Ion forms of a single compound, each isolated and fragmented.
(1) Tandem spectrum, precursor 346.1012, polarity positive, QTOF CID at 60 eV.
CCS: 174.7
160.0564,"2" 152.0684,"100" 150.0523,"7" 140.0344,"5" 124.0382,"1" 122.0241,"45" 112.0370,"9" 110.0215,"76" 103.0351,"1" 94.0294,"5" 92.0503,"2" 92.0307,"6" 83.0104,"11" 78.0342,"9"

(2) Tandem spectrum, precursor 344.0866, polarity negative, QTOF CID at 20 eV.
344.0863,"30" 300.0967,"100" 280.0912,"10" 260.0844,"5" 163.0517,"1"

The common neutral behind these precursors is 345.0939 from 346.1012 as [M+H]+, 345.0939 from 344.0866 as [M-H]-.
1. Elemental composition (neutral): C14H14F3N3O4
2. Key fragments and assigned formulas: from the [M+H]+ precursor, 152.0684 C6H9F3N+, 122.0241 C6H4NO2+, 112.0370 C3H5F3N+, 110.0215 C3H3F3N+, 83.0104 C2H2F3+
3. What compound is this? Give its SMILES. O=C(O)c1ccc(C(=O)NC2CCCN(CC(F)(F)F)C2=O)nc1
